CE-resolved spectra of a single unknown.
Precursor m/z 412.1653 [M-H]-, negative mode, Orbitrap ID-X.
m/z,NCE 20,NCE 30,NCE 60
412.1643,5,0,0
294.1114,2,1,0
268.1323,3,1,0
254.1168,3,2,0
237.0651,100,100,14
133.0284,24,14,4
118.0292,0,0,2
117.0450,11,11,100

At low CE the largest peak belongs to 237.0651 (C14H9N2O2-); by high CE, 117.0450 (C7H5N2-) is largest.
1. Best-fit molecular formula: C25H23N3O3
2. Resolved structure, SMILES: c1cccc(C(=O)Nc2ccc(C#N)cc2)c1OCC(=O)Nc1c(C)cccc1CC
